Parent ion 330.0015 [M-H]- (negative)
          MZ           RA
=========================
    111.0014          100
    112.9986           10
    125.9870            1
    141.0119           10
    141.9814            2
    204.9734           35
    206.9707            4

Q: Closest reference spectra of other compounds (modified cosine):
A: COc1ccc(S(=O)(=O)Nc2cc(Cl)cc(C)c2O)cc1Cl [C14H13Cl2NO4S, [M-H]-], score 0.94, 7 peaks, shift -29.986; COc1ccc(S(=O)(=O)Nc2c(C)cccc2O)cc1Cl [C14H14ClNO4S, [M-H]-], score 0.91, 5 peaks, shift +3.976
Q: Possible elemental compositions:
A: C14H6F5NOS (-0.8 ppm), C11H5ClF3N5O2 (+1.2 ppm), C13H11ClFNO4S (+1.9 ppm), C11H13ClF3NOS2 (+2.6 ppm), C7H12ClFN5O3PS (+5.1 ppm); 91 CHNOPSFCl formulas within 10 ppm
Q: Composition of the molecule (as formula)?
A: C13H11ClFNO4S
Q: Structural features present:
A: phenol, methoxy, aniline nitrogen, sulfonamide, benzene ring, aryl fluoride, aryl chloride
Q: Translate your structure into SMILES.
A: c1cc(O)c(NS(=O)(=O)c2ccc(OC)c(Cl)c2)c(F)c1
Q: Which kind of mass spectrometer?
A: Bruker timsTOF Pro 2
Q: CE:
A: 40 eV
Q: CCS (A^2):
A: 166.9
